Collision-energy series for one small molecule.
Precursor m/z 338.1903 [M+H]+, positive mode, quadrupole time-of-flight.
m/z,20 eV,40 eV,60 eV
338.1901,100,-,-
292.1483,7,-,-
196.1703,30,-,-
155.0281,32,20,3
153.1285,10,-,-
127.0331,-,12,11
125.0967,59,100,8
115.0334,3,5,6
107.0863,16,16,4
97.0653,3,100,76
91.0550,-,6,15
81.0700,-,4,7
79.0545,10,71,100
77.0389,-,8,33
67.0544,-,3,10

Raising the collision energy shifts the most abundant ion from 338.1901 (C17H28N3O2S+) to 79.0545 (C6H7+).
Product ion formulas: 196.1703 C12H22NO+, 155.0281 C6H7N2OS+, 127.0331 C5H7N2S+, 125.0967 C8H13O+, 107.0863 C8H11+, 97.0653 C6H9O+, 91.0550 C7H7+, 79.0545 C6H7+. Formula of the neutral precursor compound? C17H27N3O2S. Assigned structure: CCOC1CC(N(C)CC(=O)N(C)c2nccs2)C12CCCC2.
